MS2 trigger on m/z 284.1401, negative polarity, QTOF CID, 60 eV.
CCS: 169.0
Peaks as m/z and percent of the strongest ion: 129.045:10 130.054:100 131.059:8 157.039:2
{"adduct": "[M-H]-", "neutral_mass": "285.1477", "precursor_ion": "C16H18N3O2-", "fragments": "130.054 C8H6N2-; 129.045 C8H5N2-", "formula": "C16H19N3O2", "rdbe": "9", "groups": "amide, benzene ring, pyrrolidine, pyrazole", "smiles": "C1OCCC12CCN(C(=O)Cc1ccc3cn[nH]c3c1)C2"}
